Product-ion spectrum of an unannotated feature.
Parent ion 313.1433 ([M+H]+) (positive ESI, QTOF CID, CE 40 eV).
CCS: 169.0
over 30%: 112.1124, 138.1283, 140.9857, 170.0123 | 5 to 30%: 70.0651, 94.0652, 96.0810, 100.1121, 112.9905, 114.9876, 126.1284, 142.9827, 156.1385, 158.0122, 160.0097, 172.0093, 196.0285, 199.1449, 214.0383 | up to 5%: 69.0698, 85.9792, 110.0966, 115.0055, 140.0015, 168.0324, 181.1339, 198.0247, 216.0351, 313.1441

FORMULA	C14H21ClN4O2
SMILES	CC1CCN(CC(O)CNC(=O)c2ncncc2Cl)CC1
